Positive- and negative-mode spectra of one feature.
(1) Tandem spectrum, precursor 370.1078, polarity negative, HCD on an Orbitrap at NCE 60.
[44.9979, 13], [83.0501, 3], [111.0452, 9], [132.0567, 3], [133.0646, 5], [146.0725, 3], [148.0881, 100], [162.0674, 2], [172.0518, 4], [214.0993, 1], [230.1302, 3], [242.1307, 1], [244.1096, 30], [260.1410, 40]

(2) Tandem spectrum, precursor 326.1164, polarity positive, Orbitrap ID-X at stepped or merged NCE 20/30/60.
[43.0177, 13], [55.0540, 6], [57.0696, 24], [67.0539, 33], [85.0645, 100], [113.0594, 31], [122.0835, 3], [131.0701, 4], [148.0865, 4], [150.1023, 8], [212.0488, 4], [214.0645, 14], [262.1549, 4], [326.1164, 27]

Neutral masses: 325.1096 from 370.1078 as [M+HCOO]-, 325.1091 from 326.1164 as [M+H]+.
Q: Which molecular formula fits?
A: C14H19N3O4S
Q: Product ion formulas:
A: from the [M+H]+ precursor, 214.0645 C8H12N3O2S+, 113.0594 C6H9O2+, 85.0645 C5H9O+, 67.0539 C5H7+, 57.0696 C4H9+
Q: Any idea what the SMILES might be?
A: c1cc2c(cc1NC(=O)C1CCOCC1)N(C)S(=O)(=O)N2C
